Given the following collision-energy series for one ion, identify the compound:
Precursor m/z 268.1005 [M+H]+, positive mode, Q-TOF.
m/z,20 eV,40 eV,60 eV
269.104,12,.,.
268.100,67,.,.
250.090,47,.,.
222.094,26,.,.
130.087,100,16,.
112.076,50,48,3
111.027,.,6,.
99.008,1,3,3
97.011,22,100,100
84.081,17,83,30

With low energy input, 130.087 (C6H12NO2+) is the prominent product ion; with high energy input, 97.011 (C5H5S+) is.
Exercise: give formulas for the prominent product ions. 250.090 C13H16NO2S+; 222.094 C12H16NOS+; 130.087 C6H12NO2+; 112.076 C6H10NO+; 97.011 C5H5S+; 84.081 C5H10N+
Assigned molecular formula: C13H17NO3S
Name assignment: (3S)-1-[3-(thiophen-2-yl)propanoyl]piperidine-3-carboxylic acid
Output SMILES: O=C(O)C1CCCN(C(=O)CCc2cccs2)C1
